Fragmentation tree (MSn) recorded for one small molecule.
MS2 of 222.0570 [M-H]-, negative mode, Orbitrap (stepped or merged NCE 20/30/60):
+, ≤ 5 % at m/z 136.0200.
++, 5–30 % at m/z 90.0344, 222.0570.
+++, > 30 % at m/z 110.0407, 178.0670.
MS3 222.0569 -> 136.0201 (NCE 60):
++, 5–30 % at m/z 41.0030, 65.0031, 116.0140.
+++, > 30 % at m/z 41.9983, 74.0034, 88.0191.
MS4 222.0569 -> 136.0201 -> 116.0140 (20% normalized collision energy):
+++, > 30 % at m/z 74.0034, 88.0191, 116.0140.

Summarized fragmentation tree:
C11H9FNO3- -(C4H6O2)-> C7H3FNO- -(FH)-> C7H2NO-
Assigned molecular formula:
C11H10FNO3
SMILES:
C1CC1(C(=O)O)C(=O)Nc1cccc(F)c1
